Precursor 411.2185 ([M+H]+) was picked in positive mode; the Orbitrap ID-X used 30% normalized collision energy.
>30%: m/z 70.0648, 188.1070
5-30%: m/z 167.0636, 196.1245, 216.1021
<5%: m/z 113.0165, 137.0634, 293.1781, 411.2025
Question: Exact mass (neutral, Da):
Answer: 410.2118
Question: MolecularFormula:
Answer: C23H27FN4O2
Question: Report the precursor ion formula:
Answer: C23H28FN4O2+
Question: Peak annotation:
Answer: 216.1021 C13H14NO2+, 196.1245 C10H15FN3+, 188.1070 C12H14NO+, 70.0648 C4H8N+
Question: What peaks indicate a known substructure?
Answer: 70.0648 = pyrrolinium (proline/pyrrolidine immonium)
Question: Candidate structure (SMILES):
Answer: C1CC(C(=O)N2CCCN(c3ncccc3F)CC2)N(C(=O)Cc2ccccc2)C1
Question: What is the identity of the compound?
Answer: 1-{2-[4-(3-fluoropyridin-2-yl)-1,4-diazepane-1-carbonyl]pyrrolidin-1-yl}-2-phenylethan-1-one
